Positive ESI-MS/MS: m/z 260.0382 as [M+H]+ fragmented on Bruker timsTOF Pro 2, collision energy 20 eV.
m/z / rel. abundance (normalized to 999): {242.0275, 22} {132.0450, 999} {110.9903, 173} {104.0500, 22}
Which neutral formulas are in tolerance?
C13H9NO3S (+2.4 ppm), C9H9NO8 (-7.3 ppm), C5H8ClF2N5O3 (+9.8 ppm); 28 CHNOPSFCl formulas within 10 ppm
Q: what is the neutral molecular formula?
C13H9NO3S
What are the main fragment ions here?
132.0450 C8H6NO+; 110.9903 C5H3OS+
Determine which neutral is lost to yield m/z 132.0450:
C5H4O2S
Anyone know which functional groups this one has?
ester; benzene ring; thiophene
Translate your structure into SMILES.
O=C(OCc1nc2ccccc2o1)c1ccsc1
